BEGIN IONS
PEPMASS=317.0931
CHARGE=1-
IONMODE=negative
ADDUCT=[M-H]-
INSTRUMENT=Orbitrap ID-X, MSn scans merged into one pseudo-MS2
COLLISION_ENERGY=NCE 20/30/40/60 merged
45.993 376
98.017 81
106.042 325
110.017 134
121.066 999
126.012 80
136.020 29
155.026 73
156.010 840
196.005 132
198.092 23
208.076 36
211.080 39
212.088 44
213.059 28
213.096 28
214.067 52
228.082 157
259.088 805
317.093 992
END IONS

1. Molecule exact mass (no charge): 318.1016
2. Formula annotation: C16H15FN2O4
3. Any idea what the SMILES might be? CCc1ccc(OCC(=O)Nc2ccc(F)c([N+](=O)[O-])c2)cc1
